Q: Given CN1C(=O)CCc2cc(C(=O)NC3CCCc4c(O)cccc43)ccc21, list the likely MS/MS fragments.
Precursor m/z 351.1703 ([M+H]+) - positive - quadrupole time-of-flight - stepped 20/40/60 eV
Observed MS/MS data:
5–30 %: [91.0546 [C7H7+] 107.0498 [C7H7O+] 119.0862 [C9H11+] 132.0572 [C9H8O+] 162.0919 [C10H12NO+] 188.0710 [C11H10NO2+]]
> 30 %: [147.0810 [C10H11O+] 205.0976 [C11H13N2O2+]]
